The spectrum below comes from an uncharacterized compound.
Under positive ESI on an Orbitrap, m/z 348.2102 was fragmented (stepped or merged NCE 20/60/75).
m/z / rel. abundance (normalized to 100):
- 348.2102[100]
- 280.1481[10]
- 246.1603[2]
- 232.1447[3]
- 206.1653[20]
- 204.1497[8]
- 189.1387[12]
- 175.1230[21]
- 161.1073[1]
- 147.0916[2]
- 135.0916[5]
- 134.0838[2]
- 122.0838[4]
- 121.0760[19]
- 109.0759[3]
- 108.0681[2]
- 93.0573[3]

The [M+H]+ assignment implies a neutral mass of 348.2102 - 1.0073 = 347.2029 Da.
Neutral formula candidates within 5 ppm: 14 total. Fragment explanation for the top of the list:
C9H27F2N9OS +0.5 ppm, 71%
C19H29N3OS -0.6 ppm, 100%
C12H26FN9S +3.8 ppm, 87%
C14H24F3N7 -4.6 ppm, 87%
best_formula=C19H29N3OS ppm_error=-0.6 rdbe=7
Main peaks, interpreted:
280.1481 C14H22N3OS+, loss of C5H8
206.1653 C12H20N3+, loss of C7H10OS
189.1387 C12H17N2+, loss of C7H13NOS
175.1230 C11H15N2+, loss of C8H15NOS
121.0760 C7H9N2+, loss of C12H21NOS
Note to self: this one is Cc1cc(N2CCC(CNC(=O)CSC3CCCC3)CC2)ccn1, C19H29N3OS.
